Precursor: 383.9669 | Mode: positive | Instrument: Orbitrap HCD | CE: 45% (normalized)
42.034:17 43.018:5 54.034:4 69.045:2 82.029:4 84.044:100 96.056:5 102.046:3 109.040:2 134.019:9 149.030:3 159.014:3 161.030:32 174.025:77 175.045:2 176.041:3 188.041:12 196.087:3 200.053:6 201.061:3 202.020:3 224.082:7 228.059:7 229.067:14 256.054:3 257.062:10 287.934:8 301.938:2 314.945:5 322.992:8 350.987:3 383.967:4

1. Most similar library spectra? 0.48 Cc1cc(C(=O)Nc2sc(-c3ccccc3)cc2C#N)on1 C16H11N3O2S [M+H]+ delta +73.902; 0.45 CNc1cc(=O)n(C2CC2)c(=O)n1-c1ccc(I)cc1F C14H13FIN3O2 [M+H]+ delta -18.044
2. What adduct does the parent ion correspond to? [M+H]+
3. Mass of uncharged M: 382.9589
4. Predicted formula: C13H10IN3OS
5. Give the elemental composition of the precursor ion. C13H11IN3OS+
6. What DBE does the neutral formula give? 10
7. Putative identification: 2-[4-(4-Iodo-phenyl)-thiazol-2-yl]-5-methyl-2,4-dihydro-pyrazol-3-one
8. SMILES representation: CC1=NN(c2nc(-c3ccc(I)cc3)cs2)C(=O)C1
